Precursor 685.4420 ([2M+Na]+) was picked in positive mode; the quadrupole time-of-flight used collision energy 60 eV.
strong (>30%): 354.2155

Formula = C19H29N3O2
Precursor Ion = C38H58N6NaO4+
Fragments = 354.2155 C19H29N3NaO2+
